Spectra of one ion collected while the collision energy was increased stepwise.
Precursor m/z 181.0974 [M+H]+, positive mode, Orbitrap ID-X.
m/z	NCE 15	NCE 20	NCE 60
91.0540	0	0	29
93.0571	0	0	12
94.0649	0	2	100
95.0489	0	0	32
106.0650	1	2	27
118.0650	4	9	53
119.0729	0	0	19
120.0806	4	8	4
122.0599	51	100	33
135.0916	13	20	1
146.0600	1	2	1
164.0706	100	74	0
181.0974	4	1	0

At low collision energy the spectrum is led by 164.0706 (C9H10NO2+); at high energy, 94.0649 (C6H8N+) takes over.
Q: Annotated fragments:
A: 164.0706 C9H10NO2+, 135.0916 C8H11N2+, 119.0729 C8H9N+, 118.0650 C8H8N+, 106.0650 C7H8N+, 94.0649 C6H8N+, 93.0571 C6H7N+, 91.0540 C7H7+
Q: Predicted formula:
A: C9H12N2O2
Q: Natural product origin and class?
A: Amino acids and Peptides > Small peptides
Q: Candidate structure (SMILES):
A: C(c1ccc(N)cc1)C(N)C(=O)O
Q: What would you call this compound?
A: 4-Amino-L-Phenylalanine
